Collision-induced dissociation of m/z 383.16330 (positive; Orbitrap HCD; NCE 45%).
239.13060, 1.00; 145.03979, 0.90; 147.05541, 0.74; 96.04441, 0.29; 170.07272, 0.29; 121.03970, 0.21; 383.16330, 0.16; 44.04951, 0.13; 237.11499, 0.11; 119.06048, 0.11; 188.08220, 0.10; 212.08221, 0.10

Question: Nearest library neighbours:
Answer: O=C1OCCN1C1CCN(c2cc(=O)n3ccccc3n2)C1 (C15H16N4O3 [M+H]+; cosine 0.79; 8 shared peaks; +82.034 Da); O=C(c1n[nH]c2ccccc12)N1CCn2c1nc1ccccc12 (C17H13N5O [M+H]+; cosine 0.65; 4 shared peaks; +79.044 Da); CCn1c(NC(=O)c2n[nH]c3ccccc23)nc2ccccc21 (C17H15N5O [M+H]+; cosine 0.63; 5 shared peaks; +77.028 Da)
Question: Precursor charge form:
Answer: [M+H]+
Question: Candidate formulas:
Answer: C20H23N4O2P (+0.4 ppm), C14H22F4N6S (-0.7 ppm), C15H28Cl2F4N2 (-1.4 ppm), C19H19FN6O2 (+1.8 ppm), C22H18N6O (+4.7 ppm); 55 CHNOPSFCl formulas within 5 ppm
Question: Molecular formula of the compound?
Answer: C19H19FN6O2
Question: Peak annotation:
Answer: 239.13060 C11H16FN4O+, 147.05541 C8H7N2O+, 145.03979 C8H5N2O+
Question: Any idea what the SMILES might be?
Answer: Cc1nc(N2CC3CN(c4cc(=O)n5ccccc5n4)CC3C2)[nH]c(=O)c1F
